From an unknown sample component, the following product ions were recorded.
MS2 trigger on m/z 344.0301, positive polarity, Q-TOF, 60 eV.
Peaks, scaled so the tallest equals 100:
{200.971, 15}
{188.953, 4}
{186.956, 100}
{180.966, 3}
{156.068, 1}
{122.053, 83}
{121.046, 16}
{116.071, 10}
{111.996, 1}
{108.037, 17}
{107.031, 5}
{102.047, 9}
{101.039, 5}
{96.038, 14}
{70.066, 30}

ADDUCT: [M+H]+
FORMULA: C14H15BrFNO3
SMILES: O=C(O)C1CCCN1C(=O)CCc1ccc(Br)cc1F
